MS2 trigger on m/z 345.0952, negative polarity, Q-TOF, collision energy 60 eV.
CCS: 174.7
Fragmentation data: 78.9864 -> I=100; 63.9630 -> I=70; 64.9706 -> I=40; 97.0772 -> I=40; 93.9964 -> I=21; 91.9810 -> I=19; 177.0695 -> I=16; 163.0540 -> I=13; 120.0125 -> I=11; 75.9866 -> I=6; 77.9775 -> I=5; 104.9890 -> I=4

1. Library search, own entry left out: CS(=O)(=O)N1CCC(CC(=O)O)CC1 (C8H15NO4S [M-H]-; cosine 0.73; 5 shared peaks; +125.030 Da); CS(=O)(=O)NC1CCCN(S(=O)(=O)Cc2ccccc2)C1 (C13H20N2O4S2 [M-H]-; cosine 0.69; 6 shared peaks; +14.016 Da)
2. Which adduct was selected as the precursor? [M-H]-
3. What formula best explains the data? C14H22N2O4S2
4. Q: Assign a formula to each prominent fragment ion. 177.0695 C6H13N2O2S-; 163.0540 C5H11N2O2S-; 97.0772 C5H9N2-; 93.9964 CH4NO2S-; 91.9810 CH2NO2S-; 78.9864 CH3O2S-; 64.9706 HO2S-; 63.9630 O2S-
5. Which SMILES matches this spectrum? Cc1ccccc1CS(=O)(=O)NC1CCCN(S(C)(=O)=O)C1
6. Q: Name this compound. N-(1-methanesulfonylpiperidin-3-yl)-1-(2-methylphenyl)methanesulfonamide
